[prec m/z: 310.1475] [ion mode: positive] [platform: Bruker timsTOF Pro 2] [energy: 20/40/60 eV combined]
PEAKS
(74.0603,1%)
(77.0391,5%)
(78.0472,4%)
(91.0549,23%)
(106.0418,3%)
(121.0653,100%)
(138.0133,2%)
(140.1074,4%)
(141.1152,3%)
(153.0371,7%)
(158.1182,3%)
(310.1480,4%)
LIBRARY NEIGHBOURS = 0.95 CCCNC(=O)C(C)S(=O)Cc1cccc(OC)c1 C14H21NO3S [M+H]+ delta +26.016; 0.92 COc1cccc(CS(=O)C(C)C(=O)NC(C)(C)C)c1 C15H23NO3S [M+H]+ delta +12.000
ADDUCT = [M+H]+
FORMULA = C16H23NO3S
SMILES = COc1cccc(CS(=O)C(C)C(=O)NC2CCCC2)c1
NAME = N-cyclopentyl-2-[(3-methoxyphenyl)methanesulfinyl]propanamide
